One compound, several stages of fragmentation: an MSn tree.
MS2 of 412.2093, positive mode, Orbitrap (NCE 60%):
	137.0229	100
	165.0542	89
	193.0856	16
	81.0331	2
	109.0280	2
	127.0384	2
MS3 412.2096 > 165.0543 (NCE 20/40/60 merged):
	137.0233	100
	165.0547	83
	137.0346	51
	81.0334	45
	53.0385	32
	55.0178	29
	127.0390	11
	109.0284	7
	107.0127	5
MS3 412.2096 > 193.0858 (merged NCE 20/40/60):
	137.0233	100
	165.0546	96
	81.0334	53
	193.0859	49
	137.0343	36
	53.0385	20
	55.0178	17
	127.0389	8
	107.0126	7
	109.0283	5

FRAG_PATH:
C20H26N7O3+ -(C11H17N7)-> C9H9O3+
C20H26N7O3+ -(C9H13N7)-> C11H13O3+
ADDUCT	[M+H]+
FORMULA	C20H25N7O3
SMILES	CCOc1ccc(C(=O)N2CCN(c3ncnc4c3nnn4C)CC2)cc1OCC
